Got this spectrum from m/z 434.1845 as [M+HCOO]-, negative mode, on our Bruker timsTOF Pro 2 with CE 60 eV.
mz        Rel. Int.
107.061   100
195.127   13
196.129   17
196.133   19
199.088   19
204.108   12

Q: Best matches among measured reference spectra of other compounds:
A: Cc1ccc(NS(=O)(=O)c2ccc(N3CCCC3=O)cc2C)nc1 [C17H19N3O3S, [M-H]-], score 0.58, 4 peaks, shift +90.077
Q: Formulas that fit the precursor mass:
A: C11H26ClF2N9O2 (-0.8 ppm), C14H25ClFN9O (+2.1 ppm), C22H23N5O2 (+2.9 ppm), C16H25F2N5O4 (-3.0 ppm), C14H22F3N9O (-9.4 ppm); 77 CHNOPSFCl formulas within 10 ppm
Q: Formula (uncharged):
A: C22H23N5O2
Q: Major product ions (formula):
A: 199.088 C12H11N2O-, 107.061 C6H7N2-
Q: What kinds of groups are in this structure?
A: amide; benzene ring; pyridine; pyrrolidine; imidazole
Q: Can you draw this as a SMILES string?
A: O=C(NC1CCN(C(=O)c2cncc3ccccc23)C1C)C1CC1c1c[nH]cn1
